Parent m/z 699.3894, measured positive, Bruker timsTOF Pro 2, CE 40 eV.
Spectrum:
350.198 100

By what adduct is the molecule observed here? [2M+H]+
Assigned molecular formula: C20H23N5O
